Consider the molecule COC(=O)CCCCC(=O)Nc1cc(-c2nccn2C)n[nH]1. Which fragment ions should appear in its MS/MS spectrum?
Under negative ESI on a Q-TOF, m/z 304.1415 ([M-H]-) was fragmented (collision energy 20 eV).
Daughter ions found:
{141.056, 3}
{162.079, 100}
{188.058, 59}
{254.105, 3}
{272.116, 5}
{304.142, 85}
